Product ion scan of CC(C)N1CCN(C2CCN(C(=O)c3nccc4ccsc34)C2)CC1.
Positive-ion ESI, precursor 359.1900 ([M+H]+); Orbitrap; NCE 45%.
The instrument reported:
Major (above 30% of base peak) at m/z 180.011,231.059 [C12H11N2OS+],152.016,141.139 [C8H17N2+].
Moderate (5-30%) at m/z 205.043 [C10H9N2OS+],97.076 [C5H9N2+],126.115 [C7H14N2+],129.139 [C7H17N2+],98.096 [C6H12N+],213.048 [C12H9N2S+],191.027 [C9H7N2OS+],87.092 [C4H11N2+],331.159 [C17H23N4OS+],288.104 [C14H16N4OS+],70.065 [C4H8N+],136.022 [C7H6NS+].
